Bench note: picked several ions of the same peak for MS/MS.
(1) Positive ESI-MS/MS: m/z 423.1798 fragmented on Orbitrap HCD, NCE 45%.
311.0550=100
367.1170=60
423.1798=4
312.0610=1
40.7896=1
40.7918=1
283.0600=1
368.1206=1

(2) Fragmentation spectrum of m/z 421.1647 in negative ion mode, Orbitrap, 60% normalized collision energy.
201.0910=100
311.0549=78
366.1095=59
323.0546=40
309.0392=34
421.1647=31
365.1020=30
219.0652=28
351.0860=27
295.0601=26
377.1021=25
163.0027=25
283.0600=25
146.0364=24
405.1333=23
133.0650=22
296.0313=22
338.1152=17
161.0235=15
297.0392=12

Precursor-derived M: 422.1725 from 423.1798 as [M+H]+; 422.1720 from 421.1647 as [M-H]-.
What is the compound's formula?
C25H26O6
Major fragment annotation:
from the [M+H]+ precursor, 367.1170 C21H19O6+; 311.0550 C17H11O6+
Likely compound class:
Phenylpropanoids and polyketides / Flavonoids
Predicted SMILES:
CC(C)=CCc1cc(-c2cc(=O)c3c(O)cc(O)c(CC=C(C)C)c3o2)cc(O)c1O
Identify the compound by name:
Epimedokoreanin B
